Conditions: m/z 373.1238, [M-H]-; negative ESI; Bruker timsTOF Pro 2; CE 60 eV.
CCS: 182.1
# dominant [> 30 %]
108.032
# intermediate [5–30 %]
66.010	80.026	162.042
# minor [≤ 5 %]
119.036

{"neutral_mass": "374.1303", "formula": "C17H16F2N6O2", "smiles": "O=C(CCc1nc(-c2nnc[nH]2)no1)N1CCC(c2c(F)cccc2F)C1", "name": "1-[3-(2,6-difluorophenyl)pyrrolidin-1-yl]-3-[3-(4H-1,2,4-triazol-3-yl)-1,2,4-oxadiazol-5-yl]propan-1-one"}
